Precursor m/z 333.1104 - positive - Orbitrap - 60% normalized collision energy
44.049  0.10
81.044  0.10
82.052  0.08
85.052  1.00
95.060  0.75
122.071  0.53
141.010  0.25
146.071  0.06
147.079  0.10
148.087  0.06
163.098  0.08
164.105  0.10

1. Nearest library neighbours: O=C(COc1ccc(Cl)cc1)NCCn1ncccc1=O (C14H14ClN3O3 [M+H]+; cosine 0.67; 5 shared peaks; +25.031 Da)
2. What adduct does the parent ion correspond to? [M+H]+
3. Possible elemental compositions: C12H15F3N6S (+0.1 ppm), C16H25ClOS2 (-1.2 ppm), C19H15F3O2 (+2.1 ppm), C16H17ClN4O2 (-2.6 ppm), C9H17ClN10S (-4.7 ppm); 43 CHNOPSFCl formulas within 5 ppm
4. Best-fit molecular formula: C16H17ClN4O2
5. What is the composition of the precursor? C16H18ClN4O2+
6. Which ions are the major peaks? 164.105 C8H12N4+, 163.098 C8H11N4+, 148.087 C8H10N3+, 147.079 C8H9N3+, 146.071 C8H8N3+, 141.010 C7H6ClO+, 122.071 C6H8N3+, 44.049 C2H6N+
7. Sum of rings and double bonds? 10
8. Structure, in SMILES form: Cc1cc2n(CCNC(=O)COc3ccc(Cl)cc3)ccn2n1
